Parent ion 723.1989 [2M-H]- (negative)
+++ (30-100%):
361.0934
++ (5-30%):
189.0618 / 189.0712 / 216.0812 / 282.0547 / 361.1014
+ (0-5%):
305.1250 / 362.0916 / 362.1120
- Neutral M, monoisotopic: 362.1024
- Identify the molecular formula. C14H17F3N4O2S
- Substructures: nitrile, sulfonamide, imidazole, trifluoromethyl
- Molecular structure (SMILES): N#CC1(CS(=O)(=O)NCC2CCc3nc(C(F)(F)F)cn3C2)CC1
- Instrument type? Bruker timsTOF Pro 2
- CE: 20/40/60 eV combined
- CCS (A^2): 255.0
